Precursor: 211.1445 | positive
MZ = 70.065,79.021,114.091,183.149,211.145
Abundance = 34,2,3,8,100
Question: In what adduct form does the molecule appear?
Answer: [M+H]+
Question: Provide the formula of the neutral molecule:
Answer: C11H18N2O2
Question: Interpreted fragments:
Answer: 183.149 C10H19N2O+; 114.091 C6H12NO+; 70.065 C4H8N+
Question: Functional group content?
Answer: lactam, piperazine, pyrrolidine
Question: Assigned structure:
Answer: CC(C)CC1NC(=O)C2CCCN2C1=O
Question: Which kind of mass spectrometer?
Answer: Orbitrap ID-X
Question: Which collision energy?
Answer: NCE 20%
